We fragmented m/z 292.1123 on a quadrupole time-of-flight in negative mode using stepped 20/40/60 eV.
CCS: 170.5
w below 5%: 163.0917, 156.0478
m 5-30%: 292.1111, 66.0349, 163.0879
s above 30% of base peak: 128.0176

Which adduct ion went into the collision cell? [M-H]-. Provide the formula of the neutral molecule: C14H19N3O2S. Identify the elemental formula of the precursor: C14H18N3O2S-. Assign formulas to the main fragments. 163.0879 C9H11N2O-, 128.0176 C5H6NOS-, 66.0349 C4H4N-. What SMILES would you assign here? Cc1sc(=O)n(CCC(=O)NCCn2cccc2)c1C. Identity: 3-(4,5-dimethyl-2-oxo-2,3-dihydro-1,3-thiazol-3-yl)-N-[2-(1H-pyrrol-1-yl)ethyl]propanamide.
